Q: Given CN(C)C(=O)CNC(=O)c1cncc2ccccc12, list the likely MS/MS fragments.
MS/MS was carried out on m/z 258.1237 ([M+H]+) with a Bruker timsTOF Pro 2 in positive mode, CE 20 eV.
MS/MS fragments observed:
over 30%: 156.0455 185.0719 213.0663. 5 to 30%: 258.1244. up to 5%: 128.0493.
Collision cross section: 162.6
